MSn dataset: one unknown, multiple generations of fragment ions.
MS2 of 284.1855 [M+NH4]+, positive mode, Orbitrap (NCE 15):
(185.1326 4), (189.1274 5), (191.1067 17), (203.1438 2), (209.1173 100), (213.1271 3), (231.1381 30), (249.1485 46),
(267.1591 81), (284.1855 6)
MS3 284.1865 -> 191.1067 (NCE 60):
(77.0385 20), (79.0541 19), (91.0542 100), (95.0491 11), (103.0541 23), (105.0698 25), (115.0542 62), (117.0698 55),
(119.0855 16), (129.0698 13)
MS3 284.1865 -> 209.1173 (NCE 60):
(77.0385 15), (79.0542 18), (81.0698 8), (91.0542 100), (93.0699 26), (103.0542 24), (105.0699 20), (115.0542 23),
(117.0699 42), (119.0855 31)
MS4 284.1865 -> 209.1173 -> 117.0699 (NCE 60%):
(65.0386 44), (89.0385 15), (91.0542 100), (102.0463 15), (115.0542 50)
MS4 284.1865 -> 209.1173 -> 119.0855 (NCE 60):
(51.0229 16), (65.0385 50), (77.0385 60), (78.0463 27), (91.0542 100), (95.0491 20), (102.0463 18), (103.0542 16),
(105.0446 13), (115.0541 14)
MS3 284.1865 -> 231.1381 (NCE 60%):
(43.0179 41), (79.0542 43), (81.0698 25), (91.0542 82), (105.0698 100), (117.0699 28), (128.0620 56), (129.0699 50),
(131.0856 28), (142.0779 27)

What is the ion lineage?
C15H26NO4+ -(C3H11NO2)-> C12H15O2+
C15H26NO4+ -(C3H9NO)-> C12H17O3+ -(C3H8O3)-> C9H9+
C15H26NO4+ -(C3H9NO)-> C12H17O3+ -(C3H6O3)-> C9H11+
C15H26NO4+ -(H7NO2)-> C15H19O2+
Q: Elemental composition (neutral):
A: C15H22O4
Q: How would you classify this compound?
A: Alcohols and polyols
Q: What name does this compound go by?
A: Cyperanic acid
Q: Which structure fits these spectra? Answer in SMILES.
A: C=C(C(=O)O)C1CCC2(C)CCC(O)C2(C(C)=O)C1
Q: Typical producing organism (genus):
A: Dittrichia
